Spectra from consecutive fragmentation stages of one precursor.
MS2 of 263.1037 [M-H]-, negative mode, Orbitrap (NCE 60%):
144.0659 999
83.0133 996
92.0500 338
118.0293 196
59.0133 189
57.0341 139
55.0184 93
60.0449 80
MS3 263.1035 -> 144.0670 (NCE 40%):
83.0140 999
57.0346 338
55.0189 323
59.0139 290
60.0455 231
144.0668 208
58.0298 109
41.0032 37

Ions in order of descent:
C13H15N2O4- -(C7H5NO)-> C6H10NO3-
Formula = C13H16N2O4
Smiles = O=C(O)CC1COCCN1C(=O)Cc1ccncc1
